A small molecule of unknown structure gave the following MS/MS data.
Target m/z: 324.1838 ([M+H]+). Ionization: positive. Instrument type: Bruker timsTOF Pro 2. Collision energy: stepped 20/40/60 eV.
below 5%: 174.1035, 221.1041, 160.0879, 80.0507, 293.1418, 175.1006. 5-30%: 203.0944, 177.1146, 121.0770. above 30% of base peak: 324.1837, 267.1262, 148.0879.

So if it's [M+H]+, the molecule itself is 324.1838 - 1.0073 = 323.1765 Da.
Accurate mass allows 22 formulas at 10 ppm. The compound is C15H22FN5O2 (+2.4 ppm, 7 rings plus double bonds).
Interpreting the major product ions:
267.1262 C12H16FN4O2+, loss of C3H7N
221.1041 C10H13N4O2+, loss of C5H10FN
Conclusion: 2-fluoroethyl 2-(4-methylpiperazin-1-yl)-5H,6H,7H,8H-pyrido[4,3-d]pyrimidine-6-carboxylate, C15H22FN5O2, CN1CCN(c2ncc3c(n2)CCN(C(=O)OCCF)C3)CC1.
